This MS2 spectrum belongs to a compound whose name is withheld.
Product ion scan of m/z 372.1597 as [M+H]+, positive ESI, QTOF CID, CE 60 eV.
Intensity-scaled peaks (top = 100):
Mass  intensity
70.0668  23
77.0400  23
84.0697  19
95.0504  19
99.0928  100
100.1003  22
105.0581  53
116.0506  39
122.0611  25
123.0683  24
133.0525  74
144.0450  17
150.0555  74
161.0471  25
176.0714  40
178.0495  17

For [M+H]+ the neutral molecule weighs 372.1597 - 1.0073 = 371.1524.
Considering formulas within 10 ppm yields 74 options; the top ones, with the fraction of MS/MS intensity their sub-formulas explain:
C17H21N7OS -1.1 ppm, 93%
C14H19F2N7O3 +1.8 ppm, 93%
C16H25N3O5S +2.5 ppm, 93%
C19H22ClN5O +3.1 ppm, 93%
C18H22N5O2P +3.5 ppm, 93%
Equal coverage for C16H25N3O5S and C17H21N7OS in the MS/MS; the formula we report is C16H25N3O5S (+2.5 ppm, RDBE 6).
Formulas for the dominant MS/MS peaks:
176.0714 C10H10NO2+, loss of C6H16N2O3S
150.0555 C8H8NO2+, loss of C8H18N2O3S
133.0525 C8H7NO+, loss of C8H19N2O4S
123.0683 C7H9NO+, loss of C9H17N2O4S
122.0611 C7H8NO+, loss of C9H18N2O4S
105.0581 C7H7N+, loss of C9H19N2O5S
99.0928 C5H11N2+, loss of C11H15NO5S
Q: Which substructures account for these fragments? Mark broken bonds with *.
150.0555 *C(=O)Nc1cc(*)ccc1OC
123.0683 *Nc1cc(*)ccc1OC
122.0611 *Nc1cc(*)ccc1OC
99.0928 *N1CCN(C)CC1
Our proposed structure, COc1ccc(S(=O)(=O)N2CCN(C)CC2)cc1NC(=O)C(C)OC, matches the formula C16H25N3O5S.
